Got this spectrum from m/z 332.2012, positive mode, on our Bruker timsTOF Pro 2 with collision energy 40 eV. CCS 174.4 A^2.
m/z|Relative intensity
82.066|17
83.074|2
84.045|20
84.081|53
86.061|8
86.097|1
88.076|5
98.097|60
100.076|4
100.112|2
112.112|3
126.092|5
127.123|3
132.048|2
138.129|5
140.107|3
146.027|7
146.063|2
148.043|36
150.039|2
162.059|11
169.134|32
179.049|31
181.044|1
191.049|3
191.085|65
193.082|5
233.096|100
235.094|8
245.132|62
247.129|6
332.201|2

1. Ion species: [M+H]+
2. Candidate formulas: C20H26FNO2 (-2.5 ppm), C15H29N3O3S (+2.9 ppm), C12H28ClF2N5O (-3.4 ppm); 22 CHNOPSFCl formulas within 10 ppm
3. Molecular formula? C15H29N3O3S
4. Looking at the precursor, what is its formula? C15H30N3O3S+
5. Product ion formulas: 245.132 C11H21N2O2S+; 233.096 C9H17N2O3S+; 169.134 C9H17N2O+; 148.043 C5H10NO2S+; 98.097 C6H12N+; 84.081 C5H10N+; 84.045 C4H6NO+; 82.066 C5H8N+
6. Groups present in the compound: tertiary amine; sulfonamide; piperidine; morpholine
7. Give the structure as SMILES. CC1CCN(S(=O)(=O)N2CCC(N3CCOCC3)CC2)CC1
